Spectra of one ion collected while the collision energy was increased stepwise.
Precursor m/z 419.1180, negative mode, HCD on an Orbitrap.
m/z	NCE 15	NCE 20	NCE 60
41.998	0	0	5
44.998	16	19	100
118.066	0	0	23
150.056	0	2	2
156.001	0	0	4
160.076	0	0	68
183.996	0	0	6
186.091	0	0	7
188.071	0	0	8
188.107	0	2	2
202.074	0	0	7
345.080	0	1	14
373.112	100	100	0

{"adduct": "[M+HCOO]-", "formula": "C20H20ClFN2O2", "smiles": "CC(=O)Nc1ccc(C2(C(=O)NCc3ccc(F)c(Cl)c3)CCC2)cc1", "name": "N-[(3-CHLORO-4-FLUOROPHENYL)METHYL]-1-(4-ACETAMIDOPHENYL)CYCLOBUTANE-1-CARBOXAMIDE"}
